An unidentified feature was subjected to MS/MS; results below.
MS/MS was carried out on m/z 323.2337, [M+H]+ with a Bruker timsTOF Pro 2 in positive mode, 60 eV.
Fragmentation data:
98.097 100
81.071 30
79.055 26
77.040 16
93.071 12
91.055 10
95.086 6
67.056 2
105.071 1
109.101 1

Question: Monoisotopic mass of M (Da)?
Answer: 322.2256
Question: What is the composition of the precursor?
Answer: C18H31N2O3+
Question: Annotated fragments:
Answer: 98.097 C6H12N+, 81.071 C6H9+, 79.055 C6H7+
Question: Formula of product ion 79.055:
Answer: C6H7+
Question: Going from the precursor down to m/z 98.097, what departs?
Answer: C12H19NO3
Question: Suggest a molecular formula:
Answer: C18H30N2O3
Question: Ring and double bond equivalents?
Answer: 5
Question: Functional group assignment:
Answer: amide; alcohol
Question: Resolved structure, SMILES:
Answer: CC(=O)NC(CC1CCC1)C(=O)N1CCC12CCC(CO)CC2
Question: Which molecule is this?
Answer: N-[(2R)-3-cyclobutyl-1-[7-(hydroxymethyl)-1-azaspiro[3.5]nonan-1-yl]-1-oxopropan-2-yl]acetamide
